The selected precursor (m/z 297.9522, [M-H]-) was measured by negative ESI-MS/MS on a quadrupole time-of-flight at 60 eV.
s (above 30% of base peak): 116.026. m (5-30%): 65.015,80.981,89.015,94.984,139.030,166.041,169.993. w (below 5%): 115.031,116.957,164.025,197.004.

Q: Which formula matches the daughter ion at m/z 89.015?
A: C5HN2-
Q: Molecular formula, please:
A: C10H6ClN3O2S2
Q: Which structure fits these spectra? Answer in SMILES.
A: N#Cc1cccnc1NS(=O)(=O)c1ccc(Cl)s1
